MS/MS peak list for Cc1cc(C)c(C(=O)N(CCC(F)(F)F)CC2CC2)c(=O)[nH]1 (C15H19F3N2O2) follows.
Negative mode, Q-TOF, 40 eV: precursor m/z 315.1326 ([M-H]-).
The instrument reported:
mass	Height	ion
80.0507	3.6	C5H6N-
81.0351	3.9	C5H5O-
122.0616	100.0	C7H8NO-
148.0407	5.3	C8H6NO2-
219.1139	29.7	C12H15N2O2-
Collision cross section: 170.4
